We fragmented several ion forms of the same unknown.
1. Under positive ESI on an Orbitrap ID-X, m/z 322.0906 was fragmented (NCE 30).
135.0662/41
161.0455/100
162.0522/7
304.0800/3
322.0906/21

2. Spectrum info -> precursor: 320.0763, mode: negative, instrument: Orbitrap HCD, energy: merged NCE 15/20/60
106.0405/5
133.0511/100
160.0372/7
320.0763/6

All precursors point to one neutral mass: 321.0833 from 322.0906 as [M+H]+, 321.0836 from 320.0763 as [M-H]-.
Q: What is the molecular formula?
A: C14H10F3N5O
Q: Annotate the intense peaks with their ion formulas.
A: from the [M+H]+ precursor, 304.0800 C14H9F3N5+, 162.0522 C7H7F3N+, 161.0455 C7H5N4O+, 135.0662 C6H7N4+
Q: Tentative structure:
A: n1cnc2c(NC(=O)Nc3cccc(C(F)(F)F)c3)cccn12
Q: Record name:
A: 3-{[1,2,4]TRIAZOLO[1,5-A]PYRIDIN-8-YL}-1-[3-(TRIFLUOROMETHYL)PHENYL]UREA
